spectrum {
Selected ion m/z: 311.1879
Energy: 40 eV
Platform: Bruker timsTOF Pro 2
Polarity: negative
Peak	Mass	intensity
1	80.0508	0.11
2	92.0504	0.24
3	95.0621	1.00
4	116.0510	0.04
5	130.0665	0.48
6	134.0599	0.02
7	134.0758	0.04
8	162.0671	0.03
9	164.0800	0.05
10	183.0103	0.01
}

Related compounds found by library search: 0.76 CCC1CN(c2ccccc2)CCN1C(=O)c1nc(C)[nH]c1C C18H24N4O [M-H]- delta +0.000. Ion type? [M-H]-. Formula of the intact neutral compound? C18H24N4O. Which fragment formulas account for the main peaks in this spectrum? 130.0665 C9H8N-; 95.0621 C5H7N2-; 92.0504 C6H6N-. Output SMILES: CCC1CN(c2ccccc2)CCN1C(=O)c1n[nH]c(C)c1C.
